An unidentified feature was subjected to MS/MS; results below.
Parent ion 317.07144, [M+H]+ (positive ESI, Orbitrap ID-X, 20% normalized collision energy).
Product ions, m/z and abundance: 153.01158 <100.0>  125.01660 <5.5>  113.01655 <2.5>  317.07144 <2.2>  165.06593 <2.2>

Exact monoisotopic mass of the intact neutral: 316.0630
Formula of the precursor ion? C14H13N4O3S+
Fragment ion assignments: 153.01158 C6H5N2OS+; 125.01660 C5H5N2S+
m/z 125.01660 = C5H5N2S+
Neutral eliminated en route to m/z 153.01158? C8H8N2O2
Determine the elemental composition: C14H12N4O3S
Determine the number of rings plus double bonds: 11
Detected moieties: amide, thioether, benzene ring, pyrimidine
Report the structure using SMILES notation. O=C(CSc1ncccn1)NN=Cc1ccc2c(c1)OCO2
